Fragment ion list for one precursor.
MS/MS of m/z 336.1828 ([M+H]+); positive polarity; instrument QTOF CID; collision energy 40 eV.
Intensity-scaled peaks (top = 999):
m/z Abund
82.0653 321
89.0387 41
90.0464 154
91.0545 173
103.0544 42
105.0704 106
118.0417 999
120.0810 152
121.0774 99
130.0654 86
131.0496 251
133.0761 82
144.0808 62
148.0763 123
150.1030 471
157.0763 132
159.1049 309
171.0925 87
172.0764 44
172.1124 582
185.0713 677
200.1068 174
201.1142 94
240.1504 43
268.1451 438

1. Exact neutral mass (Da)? 335.1746
2. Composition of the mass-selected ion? C19H22N5O+
3. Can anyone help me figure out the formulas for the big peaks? 185.0713 C11H9N2O+, 172.1124 C12H14N+, 118.0417 C6H4N3+
4. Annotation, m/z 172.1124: C12H14N+
5. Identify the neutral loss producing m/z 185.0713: C8H13N3
6. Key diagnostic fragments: 91.0545 = benzyl/tropylium
7. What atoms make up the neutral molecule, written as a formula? C19H21N5O
8. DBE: 12
9. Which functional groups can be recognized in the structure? amide; benzene ring; pyrrolidine; imidazole; pyrazole
10. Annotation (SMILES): O=C(c1ccc(Cn2ccnc2)cc1)N1CCCC1Cn1cccn1
